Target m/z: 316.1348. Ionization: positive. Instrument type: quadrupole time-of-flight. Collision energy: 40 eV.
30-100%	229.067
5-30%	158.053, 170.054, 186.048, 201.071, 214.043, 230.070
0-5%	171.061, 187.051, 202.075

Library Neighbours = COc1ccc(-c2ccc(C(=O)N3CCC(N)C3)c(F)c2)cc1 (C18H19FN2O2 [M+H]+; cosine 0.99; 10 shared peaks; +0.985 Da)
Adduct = [M+H]+
Neutral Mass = 315.1271
Formula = C18H18FNO3
Fragments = 229.067 C14H10FO2+; 214.043 C13H7FO2+; 201.071 C13H10FO+; 186.048 C12H7FO+; 170.054 C12H7F+
Neutral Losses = C4H9NO (morpholine) to 229.067
Groups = amide; methoxy; benzene ring; morpholine; aryl fluoride
Smiles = COc1ccc(-c2ccc(C(=O)N3CCOCC3)c(F)c2)cc1
